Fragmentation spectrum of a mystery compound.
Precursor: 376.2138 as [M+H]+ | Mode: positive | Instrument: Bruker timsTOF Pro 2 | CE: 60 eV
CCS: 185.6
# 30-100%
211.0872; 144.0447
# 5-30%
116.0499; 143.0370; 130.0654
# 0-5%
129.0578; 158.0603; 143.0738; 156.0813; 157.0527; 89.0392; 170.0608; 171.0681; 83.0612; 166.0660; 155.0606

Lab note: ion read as [M+H]+, so M = 376.2138 - 1.0073 = 375.2065 Da.
With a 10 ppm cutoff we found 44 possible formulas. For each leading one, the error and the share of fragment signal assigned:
C19H26FN5O2 -1.4 ppm, 99%
C22H25N5O +1.6 ppm, 99%
C20H30N3O2P -2.8 ppm, 99%
Rather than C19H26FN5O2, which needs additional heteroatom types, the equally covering C22H25N5O is selected (+1.6 ppm, RDBE 13).
Interpretation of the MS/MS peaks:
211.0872 C13H11N2O+, loss of C9H15N3
144.0447 C9H6NO+, loss of C13H20N4
130.0654 C9H8N+, loss of C13H18N4O; indolylmethyl (quinolinium)
129.0578 C9H7N+, loss of C13H19N4O
116.0499 C8H6N+, loss of C14H20N4O
Bond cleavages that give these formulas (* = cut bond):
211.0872 *C(=O)c1cn(CCCC#N)c2ccccc12
144.0447 *C(=O)c1cn(*)c2ccccc12
130.0654 *Cn1cc(*)c2ccccc21
129.0578 *Cn1cc(*)c2ccccc21
All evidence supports C22H25N5O with the connectivity Cc1cncn1C1CCN(C(=O)c2cn(CCCC#N)c3ccccc23)CC1.
